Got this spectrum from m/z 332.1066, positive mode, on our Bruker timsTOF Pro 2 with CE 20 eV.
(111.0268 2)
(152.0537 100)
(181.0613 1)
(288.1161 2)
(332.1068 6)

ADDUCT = [M+H]+
CANDIDATE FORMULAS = C16H17N3O3S (+0.8 ppm), C9H17N9OS2 (-1.3 ppm), C8H13F4N7O3 (-6.9 ppm); 65 CHNOPSFCl formulas within 10 ppm
FORMULA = C16H17N3O3S
PRECURSOR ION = C16H18N3O3S+
FRAGMENTS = 152.0537 C8H10NS+
SMILES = C1CCc2nc(C)sc2C1N(C)C(=O)c1cccc(C(=O)O)n1
